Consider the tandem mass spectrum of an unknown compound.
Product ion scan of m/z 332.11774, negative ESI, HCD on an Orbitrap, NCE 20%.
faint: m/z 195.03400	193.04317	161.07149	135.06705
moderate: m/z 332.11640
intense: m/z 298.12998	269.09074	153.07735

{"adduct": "[M-H]-", "neutral_mass": "333.1259", "precursor_ion": "C15H18N5O2S-", "fragments": "195.03400 C7H7N4OS-; 153.07735 C6H9N4O-", "formula": "C15H19N5O2S", "rdbe": "9", "groups": "amide; aniline nitrogen; benzene ring; pyrazole", "smiles": "O(CC)c1ccc(NC(=S)NNC(=O)c2cc(C)n(C)n2)cc1"}
